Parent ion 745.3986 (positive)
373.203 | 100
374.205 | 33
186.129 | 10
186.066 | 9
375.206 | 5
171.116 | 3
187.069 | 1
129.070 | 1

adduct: [2M+H]+
formula: C23H24N4O
smiles: Cc1nc(-c2ccc(C(=O)N3C4CCC3CC(c3ccccc3)C4)cc2)n[nH]1
instrument: Bruker timsTOF Pro 2
collision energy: 60 eV
ccs: 274.3
